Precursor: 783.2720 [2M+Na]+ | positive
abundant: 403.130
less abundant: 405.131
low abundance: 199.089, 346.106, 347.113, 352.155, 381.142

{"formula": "C18H24N2O5S", "smiles": "O=C(O)CNC(=O)C1CCN(S(=O)(=O)c2ccc3c(c2)CCCC3)CC1", "instrument": "Bruker timsTOF Pro 2", "collision_energy": "60 eV", "ccs": "279.0"}
